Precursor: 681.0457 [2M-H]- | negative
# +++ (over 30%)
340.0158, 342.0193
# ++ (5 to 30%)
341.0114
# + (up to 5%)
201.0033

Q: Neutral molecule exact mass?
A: 341.0263
Q: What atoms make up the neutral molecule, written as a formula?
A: C14H16BrNO4
Q: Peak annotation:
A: 340.0158 C14H15BrNO4-
Q: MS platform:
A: Bruker timsTOF Pro 2
Q: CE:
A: 20 eV
Q: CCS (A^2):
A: 241.7
